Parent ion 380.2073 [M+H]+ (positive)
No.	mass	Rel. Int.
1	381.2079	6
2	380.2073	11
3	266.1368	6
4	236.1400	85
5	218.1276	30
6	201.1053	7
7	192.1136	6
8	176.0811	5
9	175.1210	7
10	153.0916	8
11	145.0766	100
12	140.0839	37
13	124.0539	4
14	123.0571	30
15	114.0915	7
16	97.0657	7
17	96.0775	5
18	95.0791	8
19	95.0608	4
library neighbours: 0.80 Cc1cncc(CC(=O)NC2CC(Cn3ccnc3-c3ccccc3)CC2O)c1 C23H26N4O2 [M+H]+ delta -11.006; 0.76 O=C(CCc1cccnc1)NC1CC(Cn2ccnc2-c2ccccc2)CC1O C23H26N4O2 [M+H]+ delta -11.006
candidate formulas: C16H25F4N5O (+1.3 ppm), C21H25N5O2 (-2.1 ppm), C21H30FNO2S (+5.0 ppm), C18H26FN5O3 (-5.1 ppm), C14H27F2N7OS (+9.1 ppm); 43 CHNOPSFCl formulas within 10 ppm
formula: C21H25N5O2
fragments: 145.0766 C9H9N2+, 140.0839 C6H10N3O+, 123.0571 C6H7N2O+
smiles: c1cccc(-c2nccn2CC2CC(O)C(NC(=O)Cc3cncn3C)C2)c1
instrument: Bruker timsTOF Pro 2
collision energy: 40 eV
ccs: 205.6
